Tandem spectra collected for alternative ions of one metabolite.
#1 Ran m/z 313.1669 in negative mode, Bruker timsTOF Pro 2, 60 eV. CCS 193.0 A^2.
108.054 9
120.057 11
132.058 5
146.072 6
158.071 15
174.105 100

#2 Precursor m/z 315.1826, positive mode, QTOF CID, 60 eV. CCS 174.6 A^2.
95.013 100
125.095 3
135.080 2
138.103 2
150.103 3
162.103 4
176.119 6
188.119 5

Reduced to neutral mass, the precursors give 314.1742 from 313.1669 as [M-H]-, 314.1753 from 315.1826 as [M+H]+.
Composition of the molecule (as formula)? C17H22N4O2
Peak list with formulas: from the [M-H]- precursor, 174.105 C10H12N3-, 158.071 C9H8N3-, 146.072 C8H8N3-, 132.058 C7H6N3-, 120.057 C6H6N3-
Structure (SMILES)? c1(C(C)C)n[nH]c(C2CN(C(=O)c3ccco3)CC2C2CC2)n1
